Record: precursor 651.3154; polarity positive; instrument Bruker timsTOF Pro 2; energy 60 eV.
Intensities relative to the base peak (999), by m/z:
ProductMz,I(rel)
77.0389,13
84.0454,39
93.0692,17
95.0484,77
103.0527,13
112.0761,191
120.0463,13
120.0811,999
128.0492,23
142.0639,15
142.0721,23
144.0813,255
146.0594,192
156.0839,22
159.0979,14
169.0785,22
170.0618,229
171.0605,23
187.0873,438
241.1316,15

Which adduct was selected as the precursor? [2M+H]+
Formula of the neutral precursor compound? C17H19N5O2
Can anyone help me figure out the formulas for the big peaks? 146.0594 C9H8NO+, 144.0813 C10H10N+, 120.0811 C8H10N+
Structure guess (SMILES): CC(NC(=O)C=C1CCC1)c1ccc(-n2cc(C(N)=O)nn2)cc1
